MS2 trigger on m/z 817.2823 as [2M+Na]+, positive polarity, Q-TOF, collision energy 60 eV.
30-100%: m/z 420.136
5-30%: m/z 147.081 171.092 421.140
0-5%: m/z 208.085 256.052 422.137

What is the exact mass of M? 397.1460. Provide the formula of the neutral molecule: C21H23N3O3S. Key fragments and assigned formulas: 147.081 C10H11O+. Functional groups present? sulfonamide; benzene ring; pyrazole. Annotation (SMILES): CC(NS(=O)(=O)CCc1ccc2c(c1)CCO2)c1ccccc1-n1cccn1. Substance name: 2-(2,3-dihydro-1-benzofuran-5-yl)-N-{1-[2-(1H-pyrazol-1-yl)phenyl]ethyl}ethane-1-sulfonamide.
